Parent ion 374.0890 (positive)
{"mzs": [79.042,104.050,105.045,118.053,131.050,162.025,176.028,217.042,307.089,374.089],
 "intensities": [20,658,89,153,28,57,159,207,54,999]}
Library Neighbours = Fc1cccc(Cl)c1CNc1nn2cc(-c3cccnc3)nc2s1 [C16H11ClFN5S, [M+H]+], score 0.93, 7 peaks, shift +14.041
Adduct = [M+H]+
Candidate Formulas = C18H19Cl2F2NO (+1.5 ppm), C17H13F2N5OS (+2.2 ppm), C14H14ClF6N3 (+9.9 ppm); 138 CHNOPSFCl formulas within 10 ppm
Formula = C17H13F2N5OS
Groups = benzene ring; pyridine; imidazole
Smiles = FC(F)Oc1cccc(CNc2nn3cc(-c4cccnc4)nc3s2)c1
Instrument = Bruker timsTOF Pro 2
Collision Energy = stepped 20/40/60 eV
Ccs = 194.1
